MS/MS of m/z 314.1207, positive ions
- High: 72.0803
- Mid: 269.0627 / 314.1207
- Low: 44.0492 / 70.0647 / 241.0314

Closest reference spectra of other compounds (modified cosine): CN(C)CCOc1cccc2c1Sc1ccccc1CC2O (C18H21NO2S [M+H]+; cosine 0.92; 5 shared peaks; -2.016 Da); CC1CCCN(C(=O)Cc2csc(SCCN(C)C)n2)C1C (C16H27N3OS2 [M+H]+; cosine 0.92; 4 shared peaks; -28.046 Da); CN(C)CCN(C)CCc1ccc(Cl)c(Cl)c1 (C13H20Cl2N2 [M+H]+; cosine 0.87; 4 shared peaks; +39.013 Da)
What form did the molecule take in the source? [M+H]+
Give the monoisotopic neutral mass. 313.1136
Formulas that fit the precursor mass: C8H17F2N7O2S (+0.6 ppm), C18H19NO2S (-0.7 ppm), C10H21ClFN5OS (-1.6 ppm), C13H19F4NOS (+3.4 ppm); 19 CHNOPSFCl formulas within 5 ppm
Deduce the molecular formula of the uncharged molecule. C18H19NO2S
Annotated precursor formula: C18H20NO2S+
Identify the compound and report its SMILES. CN(C)CCOc1ccc2c(c1)Sc1ccccc1CC2=O
Instrument: Orbitrap ID-X
Collision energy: NCE 30%
